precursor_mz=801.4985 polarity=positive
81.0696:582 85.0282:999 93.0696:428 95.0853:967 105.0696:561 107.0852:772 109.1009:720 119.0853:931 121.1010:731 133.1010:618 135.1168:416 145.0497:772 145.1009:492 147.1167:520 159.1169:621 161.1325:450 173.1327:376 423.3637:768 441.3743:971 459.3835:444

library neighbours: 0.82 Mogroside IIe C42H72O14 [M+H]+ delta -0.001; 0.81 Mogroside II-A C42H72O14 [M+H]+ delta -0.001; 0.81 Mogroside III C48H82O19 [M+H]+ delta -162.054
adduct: [M+H]+
formula: C42H72O14
class: Lipids and lipid-like molecules > Steroids and steroid derivatives > Steroidal glycosides
smiles: CC(CCC(O)C(C)(C)O)C1CCC2(C)C3CC=C4C(CCC(OC5OC(COC6OC(CO)C(O)C(O)C6O)C(O)C(O)C5O)C4(C)C)C3(C)C(O)CC12C
name: Mogroside II-A2
instrument: Orbitrap ID-X
collision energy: merged NCE 15/20/60
